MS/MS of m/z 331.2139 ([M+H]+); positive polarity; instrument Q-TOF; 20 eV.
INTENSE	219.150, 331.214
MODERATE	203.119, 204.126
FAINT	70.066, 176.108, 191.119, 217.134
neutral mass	330.2056
fragments	219.150 C13H19N2O+; 204.126 C12H16N2O+; 203.119 C12H15N2O+
formula	C18H26N4O2
groups	tertiary amine, aniline nitrogen, benzene ring, piperazine
smiles	CCOc1ccccc1N1CCN(Cc2noc(C(C)C)n2)CC1
name	1-(2-ethoxyphenyl)-4-{[5-(propan-2-yl)-1,2,4-oxadiazol-3-yl]methyl}piperazine
